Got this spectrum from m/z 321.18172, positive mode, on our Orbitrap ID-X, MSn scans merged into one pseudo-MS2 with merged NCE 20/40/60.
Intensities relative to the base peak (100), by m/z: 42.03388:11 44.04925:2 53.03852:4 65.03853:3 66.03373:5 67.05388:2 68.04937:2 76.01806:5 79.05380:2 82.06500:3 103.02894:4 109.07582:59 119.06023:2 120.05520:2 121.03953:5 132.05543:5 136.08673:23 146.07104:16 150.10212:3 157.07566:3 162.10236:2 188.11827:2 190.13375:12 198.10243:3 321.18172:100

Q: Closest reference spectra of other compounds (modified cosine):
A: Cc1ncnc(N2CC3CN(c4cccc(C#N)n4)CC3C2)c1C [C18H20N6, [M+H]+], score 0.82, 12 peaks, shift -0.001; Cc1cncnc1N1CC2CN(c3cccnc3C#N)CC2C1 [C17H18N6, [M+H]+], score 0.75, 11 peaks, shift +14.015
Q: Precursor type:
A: [M+H]+
Q: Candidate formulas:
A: C18H20N6 (-1.6 ppm), C17H24N2O4 (+2.6 ppm), C15H26F2N2OS (+3.3 ppm); 11 CHNOPSFCl formulas within 5 ppm
Q: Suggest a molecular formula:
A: C18H20N6
Q: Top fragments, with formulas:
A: 146.07104 C8H8N3+; 136.08673 C7H10N3+; 132.05543 C7H6N3+; 103.02894 C6H3N2+; 76.01806 C5H2N+; 66.03373 C4H4N+; 53.03852 C4H5+; 42.03388 C2H4N+
Q: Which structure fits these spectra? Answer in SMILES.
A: Cc1ccc(N2CC(N(C)c3nc4ccccc4nc3C)C2)nn1
